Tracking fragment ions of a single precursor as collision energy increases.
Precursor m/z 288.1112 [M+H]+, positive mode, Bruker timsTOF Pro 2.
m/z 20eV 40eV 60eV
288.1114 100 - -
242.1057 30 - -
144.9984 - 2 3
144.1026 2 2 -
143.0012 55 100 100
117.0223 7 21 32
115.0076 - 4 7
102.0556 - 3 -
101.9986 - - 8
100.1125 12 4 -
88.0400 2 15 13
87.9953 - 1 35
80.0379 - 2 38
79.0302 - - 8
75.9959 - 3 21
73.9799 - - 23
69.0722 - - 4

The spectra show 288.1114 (C12H19ClN3O3+) as the strongest signal at low energy, with 143.0012 (C5H4ClN2O+) taking its place at high energy.
1. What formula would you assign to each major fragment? 242.1057 C11H17ClN3O+, 143.0012 C5H4ClN2O+, 117.0223 C4H6ClN2+, 100.1125 C6H14N+, 88.0400 C3H6NO2+, 80.0379 C4H4N2+
2. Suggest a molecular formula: C12H18ClN3O3
3. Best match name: (2S)-2-[1-(4-chloro-1-methyl-1H-pyrazol-5-yl)-N-methylformamido]-4-methylpentanoic acid
4. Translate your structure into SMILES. CC(C)CC(C(=O)O)N(C)C(=O)c1c(Cl)cnn1C
